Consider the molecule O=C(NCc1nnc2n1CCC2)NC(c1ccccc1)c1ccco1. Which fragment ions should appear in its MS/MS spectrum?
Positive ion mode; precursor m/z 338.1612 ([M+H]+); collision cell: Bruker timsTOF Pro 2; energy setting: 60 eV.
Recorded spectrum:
SMALL: 91.0544 [C7H7+] | MEDIUM: 110.0715 [C5H8N3+] / 115.0544 / 122.0715 [C6H8N3+] / 157.0652 [C11H9O+] | LARGE: 127.0546 [C10H7+] / 128.0624 [C10H8+]
